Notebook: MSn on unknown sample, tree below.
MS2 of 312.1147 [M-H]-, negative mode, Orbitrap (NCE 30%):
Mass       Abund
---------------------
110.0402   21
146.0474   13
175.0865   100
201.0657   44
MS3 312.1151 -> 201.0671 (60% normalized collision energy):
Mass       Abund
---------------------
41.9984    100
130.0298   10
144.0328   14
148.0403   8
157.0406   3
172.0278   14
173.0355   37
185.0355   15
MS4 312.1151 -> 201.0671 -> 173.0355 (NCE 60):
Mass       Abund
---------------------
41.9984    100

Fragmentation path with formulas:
C17H15FN3O2- -(C6H6FN)-> C11H9N2O2- -(C2H4)-> C9H5N2O2-
1. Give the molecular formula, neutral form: C17H16FN3O2
2. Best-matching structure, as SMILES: CCN1C(=O)Cc2cc(NC(=O)Nc3ccc(F)cc3)ccc21
